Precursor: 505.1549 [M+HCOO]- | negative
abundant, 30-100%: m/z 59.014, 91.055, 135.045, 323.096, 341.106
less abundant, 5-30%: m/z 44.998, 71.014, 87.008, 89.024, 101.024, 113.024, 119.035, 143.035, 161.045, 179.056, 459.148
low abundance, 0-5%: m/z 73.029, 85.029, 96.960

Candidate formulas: C28H20F4N2 (+0.9 ppm), C12H20F4N10O5 (+2.8 ppm), C20H28O12 (-3.0 ppm); 142 CHNOPSFCl formulas within 5 ppm. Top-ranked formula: C20H28O12. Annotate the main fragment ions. 341.106 C12H21O11-; 323.096 C12H19O10-; 135.045 C8H7O2-; 91.055 C7H7-; 59.014 C2H3O2-. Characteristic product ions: 113.024 = hexuronic-acid or hexose ring fragment, 59.014 = acetate or sugar cross-ring ion. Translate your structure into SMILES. C1(O)C(OC2OC(CO)C(O)C(O)C2O)OC(COC(=O)Cc2ccccc2)C(O)C1O. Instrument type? Orbitrap ID-X. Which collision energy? stepped or merged NCE 20/30/60.
